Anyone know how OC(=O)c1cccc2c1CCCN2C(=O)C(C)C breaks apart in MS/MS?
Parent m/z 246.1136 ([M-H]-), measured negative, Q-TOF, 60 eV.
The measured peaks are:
Ion m/z	norm. int.	assignment
202.1244	0.09	C13H16NO-
156.0817	0.07	C11H10N-
130.0666	0.52	C9H8N-
128.0507	0.38	C9H6N-
116.0501	0.19	C8H6N-
115.0556	1.00	C9H7-
104.0498	0.08	C7H6N-
103.0553	0.17	C8H7-
102.0354	0.07	C7H4N-
90.0346	0.25	C6H4N-
86.0602	0.15	C4H8NO-
77.0376	0.06
